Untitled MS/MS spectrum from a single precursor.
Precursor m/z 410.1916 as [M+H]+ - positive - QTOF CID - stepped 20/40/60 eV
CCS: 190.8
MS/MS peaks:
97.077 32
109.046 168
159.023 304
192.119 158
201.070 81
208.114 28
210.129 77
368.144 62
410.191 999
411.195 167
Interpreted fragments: 368.144 C17H23FN3O3S+; 210.129 C12H17FNO+; 192.119 C12H15FN+; 109.046 C7H6F+; 97.077 C5H9N2+. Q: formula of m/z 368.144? C17H23FN3O3S+. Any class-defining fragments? 109.046 = fluorobenzyl. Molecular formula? C20H28FN3O3S. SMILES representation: Fc1ccc(CC2(CO)CCN(S(=O)(=O)c3c(C)nn(C(C)C)c3C)C2)cc1.
